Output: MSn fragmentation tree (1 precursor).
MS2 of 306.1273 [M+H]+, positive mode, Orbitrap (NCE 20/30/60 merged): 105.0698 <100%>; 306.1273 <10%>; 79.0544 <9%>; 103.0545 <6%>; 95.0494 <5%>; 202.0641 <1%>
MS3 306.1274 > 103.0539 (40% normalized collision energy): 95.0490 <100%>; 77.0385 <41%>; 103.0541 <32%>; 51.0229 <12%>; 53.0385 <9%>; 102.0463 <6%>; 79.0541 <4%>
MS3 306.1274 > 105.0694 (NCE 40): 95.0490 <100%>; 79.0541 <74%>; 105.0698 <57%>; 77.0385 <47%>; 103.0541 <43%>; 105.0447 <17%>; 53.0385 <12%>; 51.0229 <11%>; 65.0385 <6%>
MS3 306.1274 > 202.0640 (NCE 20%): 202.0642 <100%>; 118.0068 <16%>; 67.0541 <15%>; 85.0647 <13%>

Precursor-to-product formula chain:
C15H20N3O2S+ -(C7H13N3O2S)-> C8H7+
C15H20N3O2S+ -(C7H11N3O2S)-> C8H9+
C15H20N3O2S+ -(C8H8)-> C7H12N3O2S+
Neutral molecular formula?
C15H19N3O2S
Resolved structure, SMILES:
Cc1ccccc1CSc1n[nH]c(=O)n1CC1CCCO1
